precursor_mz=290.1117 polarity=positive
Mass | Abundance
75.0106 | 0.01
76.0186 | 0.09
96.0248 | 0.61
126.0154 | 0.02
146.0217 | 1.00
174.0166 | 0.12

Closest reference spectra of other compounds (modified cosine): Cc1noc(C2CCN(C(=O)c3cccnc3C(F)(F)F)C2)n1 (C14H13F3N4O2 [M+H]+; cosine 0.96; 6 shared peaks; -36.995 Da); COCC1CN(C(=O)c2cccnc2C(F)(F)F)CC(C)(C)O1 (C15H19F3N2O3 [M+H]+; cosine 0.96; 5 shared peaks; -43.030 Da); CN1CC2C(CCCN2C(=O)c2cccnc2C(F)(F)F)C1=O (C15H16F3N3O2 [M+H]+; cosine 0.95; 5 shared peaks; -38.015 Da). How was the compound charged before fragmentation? [M+H]+. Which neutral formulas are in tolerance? C14H18ClF2NO (-0.3 ppm), C13H18F2NO2P (+0.4 ppm), C12H14F3N3O2 (+2.1 ppm), C9H16ClN7O2 (-3.4 ppm), C17H17ClFN (+3.7 ppm); 27 CHNOPSFCl formulas within 10 ppm. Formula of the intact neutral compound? C12H14F3N3O2. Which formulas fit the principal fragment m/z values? 174.0166 C7H3F3NO+, 146.0217 C6H3F3N+, 76.0186 C5H2N+. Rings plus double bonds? 6. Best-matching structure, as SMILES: CC(C)NC(=O)CNC(=O)c1cccnc1C(F)(F)F. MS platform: Bruker timsTOF Pro 2. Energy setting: 60 eV. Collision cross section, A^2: 160.1.
